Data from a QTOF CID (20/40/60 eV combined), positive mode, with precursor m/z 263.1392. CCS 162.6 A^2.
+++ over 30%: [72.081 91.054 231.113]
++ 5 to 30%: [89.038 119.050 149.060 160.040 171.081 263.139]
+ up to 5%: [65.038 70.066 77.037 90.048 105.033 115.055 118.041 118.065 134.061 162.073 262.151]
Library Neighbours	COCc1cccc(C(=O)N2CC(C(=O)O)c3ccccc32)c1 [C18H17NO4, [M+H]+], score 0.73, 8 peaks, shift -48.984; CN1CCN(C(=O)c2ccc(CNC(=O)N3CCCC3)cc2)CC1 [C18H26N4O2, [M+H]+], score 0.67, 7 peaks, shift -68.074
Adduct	[M+H]+
Neutral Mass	262.1317
Formula	C14H18N2O3
Precursor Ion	C14H19N2O3+
Fragments	231.113 C13H15N2O2+; 160.040 C9H6NO2+; 149.060 C9H9O2+; 134.061 C8H8NO+; 119.050 C8H7O+; 91.054 C7H7+; 89.038 C7H5+; 72.081 C4H10N+
Diagnostic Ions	91.054 = benzyl/tropylium; 77.037 = phenyl
Smiles	COC(=O)c1cccc(CNC(=O)NC2CC2C)c1
